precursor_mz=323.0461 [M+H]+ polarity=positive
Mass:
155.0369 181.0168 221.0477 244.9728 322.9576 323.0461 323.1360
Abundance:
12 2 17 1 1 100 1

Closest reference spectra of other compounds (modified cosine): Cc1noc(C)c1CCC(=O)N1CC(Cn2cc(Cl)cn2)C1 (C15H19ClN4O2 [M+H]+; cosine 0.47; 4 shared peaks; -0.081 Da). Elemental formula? C14H12Cl2N4O. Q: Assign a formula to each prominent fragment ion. 221.0477 C11H10ClN2O+; 155.0369 C7H8ClN2+. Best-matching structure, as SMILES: Clc1ccc2oc(N3CC(Cn4cc(Cl)cn4)C3)nc2c1. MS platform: Orbitrap ID-X. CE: NCE 20%.
